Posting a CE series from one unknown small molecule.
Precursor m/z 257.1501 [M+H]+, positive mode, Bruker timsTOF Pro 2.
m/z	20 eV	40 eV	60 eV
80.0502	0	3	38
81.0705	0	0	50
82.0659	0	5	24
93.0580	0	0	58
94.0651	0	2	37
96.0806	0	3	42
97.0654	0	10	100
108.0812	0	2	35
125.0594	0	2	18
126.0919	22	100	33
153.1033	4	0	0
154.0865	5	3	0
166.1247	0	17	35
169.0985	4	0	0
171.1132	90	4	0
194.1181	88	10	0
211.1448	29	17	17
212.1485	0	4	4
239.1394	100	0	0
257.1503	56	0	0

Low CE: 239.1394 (C12H19N2O3+) most intense. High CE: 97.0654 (C6H9O+) most intense.
Formula	C12H20N2O4
Smiles	CC(C)(O)C(=O)N1CC2COCCC2(C(N)=O)C1
